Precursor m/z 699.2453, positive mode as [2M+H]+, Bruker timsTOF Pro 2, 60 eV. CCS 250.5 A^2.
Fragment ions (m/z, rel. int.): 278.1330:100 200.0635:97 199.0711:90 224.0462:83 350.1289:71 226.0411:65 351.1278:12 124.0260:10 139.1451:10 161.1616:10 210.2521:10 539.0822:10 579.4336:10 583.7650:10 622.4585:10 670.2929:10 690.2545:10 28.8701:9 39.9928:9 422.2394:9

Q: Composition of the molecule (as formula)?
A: C17H20ClN3O3
Q: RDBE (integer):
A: 9
Q: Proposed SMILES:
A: CC(C)c1cc(NC(=O)N2CCOC(c3cccc(Cl)c3)C2)no1
Q: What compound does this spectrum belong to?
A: 2-(3-chlorophenyl)-N-[5-(propan-2-yl)-1,2-oxazol-3-yl]morpholine-4-carboxamide
